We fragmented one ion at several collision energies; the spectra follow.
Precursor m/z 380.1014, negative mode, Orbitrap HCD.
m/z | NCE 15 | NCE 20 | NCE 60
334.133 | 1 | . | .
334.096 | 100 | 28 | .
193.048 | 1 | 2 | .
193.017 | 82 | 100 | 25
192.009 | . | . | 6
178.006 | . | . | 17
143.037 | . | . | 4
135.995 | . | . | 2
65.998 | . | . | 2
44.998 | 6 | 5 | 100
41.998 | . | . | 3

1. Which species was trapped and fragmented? [M+HCOO]-
2. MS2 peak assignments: 334.096 C16H17ClN3O3-, 193.017 C9H6ClN2O-, 178.006 C9H5ClNO-
3. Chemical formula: C16H18ClN3O3
4. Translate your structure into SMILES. O=C(Nc1cc(-c2cccc(Cl)c2)on1)NC1CCC(O)CC1
